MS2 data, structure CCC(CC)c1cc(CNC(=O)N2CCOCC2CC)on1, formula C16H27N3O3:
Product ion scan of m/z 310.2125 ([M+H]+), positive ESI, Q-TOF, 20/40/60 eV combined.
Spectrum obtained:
70.029; 0.259
72.045; 0.117
82.029; 0.045
88.040; 0.226
100.040; 0.093
116.108; 1.000
125.035; 0.160
142.087; 0.899
152.107; 0.022
195.113; 0.303
213.124; 0.026
240.134; 0.077
310.213; 0.275
CCS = 181.0
